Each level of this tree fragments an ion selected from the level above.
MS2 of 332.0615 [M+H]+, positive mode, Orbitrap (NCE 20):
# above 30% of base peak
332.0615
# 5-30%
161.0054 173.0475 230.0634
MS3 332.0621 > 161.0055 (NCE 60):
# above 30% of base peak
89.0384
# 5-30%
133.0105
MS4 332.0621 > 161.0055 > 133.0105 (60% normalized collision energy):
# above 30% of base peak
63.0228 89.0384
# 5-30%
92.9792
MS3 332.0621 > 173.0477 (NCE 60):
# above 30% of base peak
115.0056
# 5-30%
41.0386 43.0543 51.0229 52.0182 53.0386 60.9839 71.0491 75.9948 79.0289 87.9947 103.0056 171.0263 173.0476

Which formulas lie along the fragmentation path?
C16H15ClN3OS+ -(C7H10ClN3)-> C9H5OS+ -(CO)-> C8H5S+
FORMULA: C16H14ClN3OS
SMILES: O=C(c1cc2ccccc2s1)N1CC(Cn2cc(Cl)cn2)C1
NAME: 1-{[1-(1-benzothiophene-2-carbonyl)azetidin-3-yl]methyl}-4-chloro-1H-pyrazole
